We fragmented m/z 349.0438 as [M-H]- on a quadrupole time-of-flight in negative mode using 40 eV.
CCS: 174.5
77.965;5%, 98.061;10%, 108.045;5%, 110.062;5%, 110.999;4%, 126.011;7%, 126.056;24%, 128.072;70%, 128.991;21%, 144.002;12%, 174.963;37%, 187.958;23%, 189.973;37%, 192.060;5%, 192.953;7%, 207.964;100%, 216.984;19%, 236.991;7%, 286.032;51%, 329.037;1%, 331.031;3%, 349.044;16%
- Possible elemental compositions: C20H12FO3P (+0.8 ppm), C13H16ClFN2O4S (+2.1 ppm), C17H13F2O4P (-2.5 ppm), C16H13Cl2FN4 (+2.7 ppm), C11H24ClO4PS2 (-9.0 ppm); 138 CHNOPSFCl formulas within 10 ppm
- Molecular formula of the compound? C13H16ClFN2O4S
- Ring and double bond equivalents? 6
- Annotation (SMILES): NC(=O)C1(CNS(=O)(=O)c2cc(Cl)ccc2F)CCOCC1
